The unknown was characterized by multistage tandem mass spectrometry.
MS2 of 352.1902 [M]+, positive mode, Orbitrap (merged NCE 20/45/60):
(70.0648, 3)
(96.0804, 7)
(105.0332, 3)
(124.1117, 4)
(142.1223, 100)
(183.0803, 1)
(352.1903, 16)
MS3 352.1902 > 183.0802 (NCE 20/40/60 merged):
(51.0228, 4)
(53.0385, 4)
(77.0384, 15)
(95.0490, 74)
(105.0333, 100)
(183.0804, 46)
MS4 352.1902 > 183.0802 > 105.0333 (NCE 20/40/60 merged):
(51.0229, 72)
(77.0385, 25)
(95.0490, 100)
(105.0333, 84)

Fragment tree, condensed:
C22H26NO3+ -(C9H15NO2)-> C13H11O+ -(C6H6)-> C7H5O+
Formula: C22H26NO3+
Structural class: Benzenoids > Benzene and substituted derivatives > Diphenylmethanes
Enter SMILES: C[N+]12CCC(CC1)C(OC(=O)C(O)(c1ccccc1)c1ccccc1)C2
Assigned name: clidinium
